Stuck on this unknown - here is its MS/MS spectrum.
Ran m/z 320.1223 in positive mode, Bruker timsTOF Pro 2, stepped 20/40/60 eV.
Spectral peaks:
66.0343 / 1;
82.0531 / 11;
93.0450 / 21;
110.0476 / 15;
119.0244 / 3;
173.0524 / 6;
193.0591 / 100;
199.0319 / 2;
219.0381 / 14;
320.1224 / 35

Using [M+H]+, the arithmetic 320.1223 - 1.0073 gives 319.1150 Da for M.
formula_candidates=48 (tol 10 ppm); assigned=C13H16F3N3O3; error=+2.0 ppm; rdbe=6
Subformula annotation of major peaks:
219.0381 C8H6F3N2O2+, loss of C5H11NO
193.0591 C7H8F3N2O+, loss of C6H9NO2
173.0524 C7H7F2N2O+, loss of C6H10FNO2
110.0476 C5H6N2O+, loss of C8H11F3NO2
93.0450 C5H5N2+, loss of C8H12F3NO3
82.0531 C4H6N2+, loss of C9H11F3NO3
Confirmed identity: 3-(3-methyloxolan-3-yl)-1-[2-(2,2,2-trifluoroethoxy)pyridin-4-yl]urea, C13H16F3N3O3, c1(NC(=O)NC2(C)CCOC2)ccnc(OCC(F)(F)F)c1
Configuration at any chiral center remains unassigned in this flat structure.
